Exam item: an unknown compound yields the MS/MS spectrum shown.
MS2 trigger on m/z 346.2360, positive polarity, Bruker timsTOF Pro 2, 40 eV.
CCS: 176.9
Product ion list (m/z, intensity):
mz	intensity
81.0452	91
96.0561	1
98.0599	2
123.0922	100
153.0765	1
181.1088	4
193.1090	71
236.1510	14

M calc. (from [M+H]+): 346.2360 - 1.0073 = 345.2287 Da
Elemental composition C17H27N7O (+2.9 ppm, RDBE 8), picked from 16 formulas within 10 ppm.
Explaining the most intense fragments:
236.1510 C11H18N5O+, loss of C6H10N2
193.1090 C9H13N4O+, loss of C8H15N3
181.1088 C8H13N4O+, loss of C9H15N3
123.0922 C7H11N2+, loss of C10H17N5O
81.0452 C4H5N2+, loss of C13H23N5O
The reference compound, CC(C(=O)N1CCCN(Cc2nccn2C(C)C)CC1)n1cncn1, has the formula C17H27N7O.
